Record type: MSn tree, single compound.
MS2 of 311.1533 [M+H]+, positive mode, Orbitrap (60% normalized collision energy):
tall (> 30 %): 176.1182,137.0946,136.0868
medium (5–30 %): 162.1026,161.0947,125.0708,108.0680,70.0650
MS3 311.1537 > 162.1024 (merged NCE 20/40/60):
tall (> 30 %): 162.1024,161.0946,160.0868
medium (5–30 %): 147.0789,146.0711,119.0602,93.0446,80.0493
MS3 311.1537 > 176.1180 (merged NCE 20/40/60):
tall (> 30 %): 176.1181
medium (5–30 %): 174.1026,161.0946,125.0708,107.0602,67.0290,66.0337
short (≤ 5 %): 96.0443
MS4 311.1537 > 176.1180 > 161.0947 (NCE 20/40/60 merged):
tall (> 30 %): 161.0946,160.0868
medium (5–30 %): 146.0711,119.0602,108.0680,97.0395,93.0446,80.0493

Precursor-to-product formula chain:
C14H23N4O2S+ -(C5H11NO2S)-> C9H12N3+
C14H23N4O2S+ -(C4H9NO2S)-> C10H14N3+ -(CH3)-> C9H11N3+
1. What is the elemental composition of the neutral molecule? C14H22N4O2S
2. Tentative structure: n1c(C)cc(C)nc1N1CCC(N(C)S(=O)(=O)C2CC2)C1
3. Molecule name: N-[1-(4,6-dimethylpyrimidin-2-yl)pyrrolidin-3-yl]-N-methylcyclopropanesulfonamide
